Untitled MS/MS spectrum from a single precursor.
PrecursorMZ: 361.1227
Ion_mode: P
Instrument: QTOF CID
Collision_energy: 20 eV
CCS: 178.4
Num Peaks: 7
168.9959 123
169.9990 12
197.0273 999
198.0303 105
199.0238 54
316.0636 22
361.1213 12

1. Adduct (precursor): [M+H]+
2. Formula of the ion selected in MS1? C18H21N2O4S+
3. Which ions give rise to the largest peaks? 197.0273 C9H9O3S+, 168.9959 C7H5O3S+
4. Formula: C18H20N2O4S
5. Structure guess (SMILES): CCNC(=O)c1cccc(NC(=O)c2ccccc2S(=O)(=O)CC)c1
